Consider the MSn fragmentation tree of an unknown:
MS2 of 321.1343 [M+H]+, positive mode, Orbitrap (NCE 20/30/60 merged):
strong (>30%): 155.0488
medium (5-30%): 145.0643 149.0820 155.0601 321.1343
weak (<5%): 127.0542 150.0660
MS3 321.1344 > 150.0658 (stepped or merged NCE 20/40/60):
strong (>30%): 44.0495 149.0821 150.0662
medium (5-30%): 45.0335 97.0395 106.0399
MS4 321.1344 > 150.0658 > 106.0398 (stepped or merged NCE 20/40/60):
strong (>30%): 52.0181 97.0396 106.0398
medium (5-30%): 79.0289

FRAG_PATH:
C18H17N4O2+ -(C11H9NO)-> C7H8N3O+ -(C2H4O)-> C5H4N3+
FORMULA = C18H16N4O2
NAME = N-[2-(2-naphthoylamino)ethyl]-2-pyrazinecarboxamide
SMILES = O=C(NCCNC(=O)c1cnccn1)c1ccc2ccccc2c1
